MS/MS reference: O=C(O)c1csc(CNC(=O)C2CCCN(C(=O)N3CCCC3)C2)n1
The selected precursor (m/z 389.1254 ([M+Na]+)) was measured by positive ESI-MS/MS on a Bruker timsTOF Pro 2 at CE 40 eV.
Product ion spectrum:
98.0609 39 C5H8NO+
181.1321 10
181.1374 6
207.0593 12 C10H11N2OS+
209.1284 100 C11H17N2O2+
231.1118 12
272.1374 5
272.1430 19
287.1468 16
305.1182 5
345.1358 34 C15H22N4NaO2S+
389.1274 29 C16H22N4NaO4S+
